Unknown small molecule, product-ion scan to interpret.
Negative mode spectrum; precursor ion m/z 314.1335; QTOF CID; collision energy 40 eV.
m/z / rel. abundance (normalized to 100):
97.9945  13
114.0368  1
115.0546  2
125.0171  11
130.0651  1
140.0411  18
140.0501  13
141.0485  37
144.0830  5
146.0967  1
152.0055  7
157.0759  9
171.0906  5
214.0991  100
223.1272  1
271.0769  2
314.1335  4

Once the [M-H]- adduct is accounted for, M = 314.1335 + 1.0073 = 315.1408 Da.
10 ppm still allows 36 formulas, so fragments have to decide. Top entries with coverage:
C17H21N3OS +0.8 ppm, 100%
C10H18FN9S +5.7 ppm, 97%
C9H20ClF2N7O +6.9 ppm, 96%
C8H20F2N7O2P +7.5 ppm, 97%
Fragment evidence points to C17H21N3OS; deviation +0.8 ppm, 9 rings plus double bonds.
Fragment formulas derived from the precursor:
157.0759 C10H9N2-, loss of C7H11NOS
152.0055 C6H4N2OS-, loss of C11H16N
141.0485 C6H9N2S-, loss of C11H11NO
140.0501 C10H6N-, loss of C7H14N2OS
140.0411 C6H8N2S-, loss of C11H12NO
125.0171 C5H5N2S-, loss of C12H15NO
97.9945 C3H2N2S-, loss of C14H18NO
Compound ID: 1-(2,3-dihydro-1H-inden-1-yl)-1-methyl-3-[5-(propan-2-yl)-1,3-thiazol-2-yl]urea; molecular formula C17H21N3OS; SMILES c1(C(C)C)cnc(NC(=O)N(C)C2CCc3ccccc32)s1
